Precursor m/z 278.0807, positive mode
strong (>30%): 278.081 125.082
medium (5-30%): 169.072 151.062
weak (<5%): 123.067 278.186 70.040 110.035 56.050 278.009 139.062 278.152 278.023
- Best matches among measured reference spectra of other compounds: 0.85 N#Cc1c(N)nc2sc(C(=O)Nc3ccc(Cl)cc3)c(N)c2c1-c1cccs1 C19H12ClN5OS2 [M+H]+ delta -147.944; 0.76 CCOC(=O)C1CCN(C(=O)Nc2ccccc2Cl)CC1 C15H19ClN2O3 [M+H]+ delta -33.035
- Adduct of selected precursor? [M+H]+
- Formula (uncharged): C12H12ClN5O
- Label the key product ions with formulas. 151.062 C6H7N4O+; 125.082 C5H9N4+; 123.067 C5H7N4+
- What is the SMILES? n12cnnc1CN(C(=O)Nc1ccccc1Cl)CC2
- Instrument: Orbitrap ID-X
- Which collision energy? 20% (normalized)
